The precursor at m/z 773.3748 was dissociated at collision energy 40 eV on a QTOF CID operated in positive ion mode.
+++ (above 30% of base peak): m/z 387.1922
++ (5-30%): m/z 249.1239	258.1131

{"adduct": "[2M+H]+", "neutral_mass": "386.1842", "formula": "C21H26N2O5", "precursor_ion": "C42H53N4O10+", "fragments": "387.1922 C21H27N2O5+; 258.1131 C15H16NO3+; 249.1239 C13H17N2O3+", "rdbe": "10", "groups": "carboxylic acid, amide, benzene ring, piperidine", "smiles": "O=C(O)C1CCN(C(=O)c2ccc(NC(=O)C3CC34CCOCC4)cc2)CC1"}
